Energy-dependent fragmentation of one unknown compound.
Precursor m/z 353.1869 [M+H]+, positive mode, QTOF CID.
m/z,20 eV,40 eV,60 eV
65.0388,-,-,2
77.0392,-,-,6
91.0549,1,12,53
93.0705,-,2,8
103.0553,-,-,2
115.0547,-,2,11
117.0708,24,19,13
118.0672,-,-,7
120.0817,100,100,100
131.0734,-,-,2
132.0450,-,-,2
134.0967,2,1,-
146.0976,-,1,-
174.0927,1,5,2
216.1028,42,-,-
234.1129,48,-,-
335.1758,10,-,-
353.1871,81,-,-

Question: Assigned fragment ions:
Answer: 335.1758 C21H23N2O2+; 234.1129 C13H16NO3+; 216.1028 C13H14NO2+; 120.0817 C8H10N+; 117.0708 C9H9+; 115.0547 C9H7+; 91.0549 C7H7+
Question: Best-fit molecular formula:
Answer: C21H24N2O3
Question: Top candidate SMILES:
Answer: Cc1ccc(N2CC(C(=O)NCC(CO)c3ccccc3)CC2=O)cc1
